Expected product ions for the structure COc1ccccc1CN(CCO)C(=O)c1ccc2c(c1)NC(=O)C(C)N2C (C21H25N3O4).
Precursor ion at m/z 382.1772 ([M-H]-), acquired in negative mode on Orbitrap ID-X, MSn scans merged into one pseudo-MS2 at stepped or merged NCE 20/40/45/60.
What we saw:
106.042 (6), 117.046 (5, C7H5N2-), 132.033 (14), 145.041 (38, C8H5N2O-), 147.056 (20, C8H7N2O-), 160.064 (11, C9H8N2O-), 175.087 (100, C10H11N2O-), 203.082 (3, C11H11N2O2-), 219.077 (10, C11H11N2O3-), 230.093 (4, C12H12N3O2-), 276.136 (7, C14H18N3O3-), 382.179 (76, C21H24N3O4-)
